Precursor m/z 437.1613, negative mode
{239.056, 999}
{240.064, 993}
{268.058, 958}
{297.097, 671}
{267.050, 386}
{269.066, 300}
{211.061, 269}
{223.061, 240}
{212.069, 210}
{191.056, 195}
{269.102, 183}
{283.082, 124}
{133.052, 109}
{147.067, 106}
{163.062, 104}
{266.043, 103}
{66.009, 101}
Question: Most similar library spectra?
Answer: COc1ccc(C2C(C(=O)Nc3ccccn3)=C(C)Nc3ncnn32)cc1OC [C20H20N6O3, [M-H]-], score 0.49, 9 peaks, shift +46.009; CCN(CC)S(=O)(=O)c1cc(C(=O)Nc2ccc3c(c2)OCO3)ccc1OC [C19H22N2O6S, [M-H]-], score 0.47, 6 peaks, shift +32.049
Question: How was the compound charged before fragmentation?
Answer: [M-H]-
Question: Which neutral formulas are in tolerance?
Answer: C18H32ClN2O6P (-0.2 ppm), C17H30N2O9S (+3.1 ppm), C23H23FN4O4 (-4.0 ppm); 101 CHNOPSFCl formulas within 5 ppm
Question: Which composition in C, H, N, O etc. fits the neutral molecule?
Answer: C23H23FN4O4
Question: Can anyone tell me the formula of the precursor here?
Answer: C23H22FN4O4-
Question: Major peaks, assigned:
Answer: 297.097 C15H13N4O3-, 269.102 C14H13N4O2-, 269.066 C13H9N4O3-, 211.061 C11H7N4O-, 191.056 C8H7N4O2-
Question: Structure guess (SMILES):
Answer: CCOc1cc(C2C(C(=O)OC)=C(C)Nc3ncnn32)ccc1OCc1ccccc1F
Question: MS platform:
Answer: Orbitrap ID-X
Question: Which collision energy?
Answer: NCE 60
